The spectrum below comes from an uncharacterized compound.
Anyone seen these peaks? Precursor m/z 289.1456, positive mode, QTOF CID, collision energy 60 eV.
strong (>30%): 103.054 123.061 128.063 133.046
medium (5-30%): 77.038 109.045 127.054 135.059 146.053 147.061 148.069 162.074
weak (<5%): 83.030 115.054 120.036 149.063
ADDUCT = [M+H]+
FORMULA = C15H17FN4O
SMILES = Cc1cc(C(NC(=O)c2cn(C)nn2)C2CC2)ccc1F
